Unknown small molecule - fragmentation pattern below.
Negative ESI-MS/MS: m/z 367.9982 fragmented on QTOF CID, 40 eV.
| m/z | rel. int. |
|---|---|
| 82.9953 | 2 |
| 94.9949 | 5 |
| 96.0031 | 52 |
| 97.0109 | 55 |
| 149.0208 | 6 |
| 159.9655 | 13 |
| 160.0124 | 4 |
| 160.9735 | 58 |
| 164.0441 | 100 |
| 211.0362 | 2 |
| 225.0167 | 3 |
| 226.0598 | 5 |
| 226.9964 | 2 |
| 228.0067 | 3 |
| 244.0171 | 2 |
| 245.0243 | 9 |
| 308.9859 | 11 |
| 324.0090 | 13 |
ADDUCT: [M-H]-
FORMULA: C11H10F3N3O4S2
GROUPS: carboxylic acid; sulfonamide; thiophene; pyrazole; trifluoromethyl
SMILES: Cc1sc(C(=O)O)cc1S(=O)(=O)Nc1cn(C)nc1C(F)(F)F
